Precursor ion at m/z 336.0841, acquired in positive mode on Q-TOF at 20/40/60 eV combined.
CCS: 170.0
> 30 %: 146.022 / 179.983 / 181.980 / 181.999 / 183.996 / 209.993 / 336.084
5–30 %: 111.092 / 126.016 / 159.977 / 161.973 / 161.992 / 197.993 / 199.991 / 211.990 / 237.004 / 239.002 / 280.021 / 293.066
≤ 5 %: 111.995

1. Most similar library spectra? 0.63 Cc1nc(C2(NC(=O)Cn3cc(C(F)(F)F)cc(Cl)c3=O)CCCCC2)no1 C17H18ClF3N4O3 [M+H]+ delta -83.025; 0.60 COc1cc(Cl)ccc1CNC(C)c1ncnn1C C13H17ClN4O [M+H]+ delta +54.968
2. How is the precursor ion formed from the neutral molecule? [M+H]+
3. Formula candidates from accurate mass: C12H13ClF3N5O (+2.2 ppm), C12H15F6NOS (-3.1 ppm), C10H18ClN7S2 (+4.4 ppm), C12H15F2N3O4S (+5.0 ppm), C10H23FNO4PS2 (-6.5 ppm); 87 CHNOPSFCl formulas within 10 ppm
4. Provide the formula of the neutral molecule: C12H13ClF3N5O
5. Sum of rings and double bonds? 7
6. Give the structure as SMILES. CCCCn1nnnc1Cn1cc(C(F)(F)F)cc(Cl)c1=O
